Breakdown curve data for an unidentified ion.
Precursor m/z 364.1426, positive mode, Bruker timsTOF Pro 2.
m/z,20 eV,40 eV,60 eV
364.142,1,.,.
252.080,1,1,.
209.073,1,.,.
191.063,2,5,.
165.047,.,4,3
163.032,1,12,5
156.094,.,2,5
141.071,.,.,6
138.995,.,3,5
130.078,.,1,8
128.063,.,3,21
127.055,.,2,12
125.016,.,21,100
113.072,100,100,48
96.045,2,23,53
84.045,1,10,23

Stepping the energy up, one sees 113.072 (C5H9N2O+) lose its lead to 125.016 (C7H6Cl+).
Adduct: [M+H]+
Formula: C18H22ClN3O3
Smiles: Cc1cc(CNC(=O)NCC2(c3ccc(Cl)cc3)CCOCC2)no1
Name: 1-{[4-(4-chlorophenyl)oxan-4-yl]methyl}-3-[(5-methyl-1,2-oxazol-3-yl)methyl]urea
